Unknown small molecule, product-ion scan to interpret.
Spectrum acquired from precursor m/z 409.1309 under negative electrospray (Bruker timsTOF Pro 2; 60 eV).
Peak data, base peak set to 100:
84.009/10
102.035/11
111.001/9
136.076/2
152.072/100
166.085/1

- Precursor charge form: [M-H]-
- For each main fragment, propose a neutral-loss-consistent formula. 152.072 C8H10NO2-, 111.001 C6H4Cl-, 102.035 C7H4N-, 84.009 C3H2NO2-
- Product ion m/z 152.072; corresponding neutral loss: C15H12ClNO
- Neutral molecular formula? C23H23ClN2O3
- rdbe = 13
- Structural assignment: O=C(CN1C(=O)CC2(CCCC2)C1=O)NC(c1ccccc1)c1ccc(Cl)cc1
- Proposed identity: N-[(4-chlorophenyl)(phenyl)methyl]-2-{1,3-dioxo-2-azaspiro[4.4]nonan-2-yl}acetamide
